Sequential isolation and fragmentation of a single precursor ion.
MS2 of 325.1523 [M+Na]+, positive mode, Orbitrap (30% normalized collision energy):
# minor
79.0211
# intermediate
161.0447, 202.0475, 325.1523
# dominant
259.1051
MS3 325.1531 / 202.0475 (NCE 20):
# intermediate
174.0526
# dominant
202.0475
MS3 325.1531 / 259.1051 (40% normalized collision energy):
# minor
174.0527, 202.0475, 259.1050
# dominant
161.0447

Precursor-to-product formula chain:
C17H22N2NaO3+, minus C8H13N gives C9H9NNaO3+
C17H22N2NaO3+, minus C5H6 gives C12H16N2NaO3+
formula: C17H22N2O3
smiles: COc1cn(CC(=O)NCC2CC3C=CC2C3)c(C)cc1=O
